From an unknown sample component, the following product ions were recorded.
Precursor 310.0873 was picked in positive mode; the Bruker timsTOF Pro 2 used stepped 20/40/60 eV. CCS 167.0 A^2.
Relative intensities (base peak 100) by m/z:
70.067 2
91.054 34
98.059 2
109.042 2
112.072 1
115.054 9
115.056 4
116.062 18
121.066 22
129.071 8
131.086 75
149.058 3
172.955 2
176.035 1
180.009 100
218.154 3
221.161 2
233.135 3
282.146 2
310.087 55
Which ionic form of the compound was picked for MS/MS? [M+Na]+
Formula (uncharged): C16H17NO2S
Connectivity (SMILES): C1(NS(=O)(=O)c2ccccc2)CCc2cc(C)ccc21
